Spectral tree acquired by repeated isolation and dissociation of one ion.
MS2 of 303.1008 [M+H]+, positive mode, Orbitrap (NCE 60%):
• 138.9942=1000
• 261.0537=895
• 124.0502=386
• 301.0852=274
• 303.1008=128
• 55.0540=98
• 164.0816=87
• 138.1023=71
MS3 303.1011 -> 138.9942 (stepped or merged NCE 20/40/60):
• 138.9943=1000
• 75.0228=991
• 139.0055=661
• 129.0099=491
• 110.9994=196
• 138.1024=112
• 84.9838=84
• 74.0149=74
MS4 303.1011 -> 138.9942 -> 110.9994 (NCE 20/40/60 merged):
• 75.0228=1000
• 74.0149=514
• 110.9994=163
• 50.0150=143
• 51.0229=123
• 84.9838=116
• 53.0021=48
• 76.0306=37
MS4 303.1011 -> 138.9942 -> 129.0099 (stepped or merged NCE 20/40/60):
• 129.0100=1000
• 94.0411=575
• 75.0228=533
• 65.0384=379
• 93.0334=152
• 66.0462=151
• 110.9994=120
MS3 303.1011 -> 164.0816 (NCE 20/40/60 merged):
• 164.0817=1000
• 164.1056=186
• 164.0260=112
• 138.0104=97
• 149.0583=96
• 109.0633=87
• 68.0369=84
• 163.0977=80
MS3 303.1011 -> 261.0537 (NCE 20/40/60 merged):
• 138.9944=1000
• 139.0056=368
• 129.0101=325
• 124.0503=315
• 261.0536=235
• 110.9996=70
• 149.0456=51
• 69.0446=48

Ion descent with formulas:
C15H16ClN4O+ -(C8H12N4)-> C7H4ClO+ -(CO)-> C6H4Cl+
C15H16ClN4O+ -(C3H6)-> C12H10ClN4O+
{"formula": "C15H15ClN4O", "smiles": "O=C(Nc1cnc(N2CCCC2)nc1)c1cccc(Cl)c1", "name": "3-CHLORO-N-[2-(PYRROLIDIN-1-YL)PYRIMIDIN-5-YL]BENZAMIDE"}
